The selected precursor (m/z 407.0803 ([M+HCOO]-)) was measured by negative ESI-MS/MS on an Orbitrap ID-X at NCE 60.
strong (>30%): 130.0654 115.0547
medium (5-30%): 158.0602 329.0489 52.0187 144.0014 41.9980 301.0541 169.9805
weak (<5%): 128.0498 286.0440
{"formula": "C18H16ClFN2O3", "fragments": "329.0489 C17H11ClFN2O2-; 158.0602 C10H8NO-; 144.0014 C6H4ClFN-; 130.0654 C9H8N-; 128.0498 C9H6N-; 115.0547 C9H7-; 52.0187 C3H2N-; 41.9980 CNO-", "diagnostic_ions": "41.9980 = cyanate", "smiles": "COC(=O)N1CCc2ccccc2C1C(=O)Nc1ccc(F)c(Cl)c1"}
